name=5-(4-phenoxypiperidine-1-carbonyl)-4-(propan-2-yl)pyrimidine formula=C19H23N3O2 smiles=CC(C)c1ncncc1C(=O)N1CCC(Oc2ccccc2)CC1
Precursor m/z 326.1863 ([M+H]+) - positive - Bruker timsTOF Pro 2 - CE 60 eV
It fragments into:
(94.065 1.00) C6H8N+|(107.061 0.99) C6H7N2+|(77.039 0.57) C6H5+|(121.077 0.57) C7H9N2+|(79.054 0.49) C6H7+
(149.071 0.48) C8H9N2O+|(67.054 0.45) C5H7+|(82.065 0.44) C5H8N+|(96.081 0.42) C6H10N+|(84.081 0.40) C5H10N+
(80.049 0.36) C5H6N+|(81.057 0.35) C5H7N+|(131.061 0.35) C8H7N2+|(123.092 0.25) C7H11N2+|(122.061 0.25)
(124.076 0.21)
CCS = 185.9
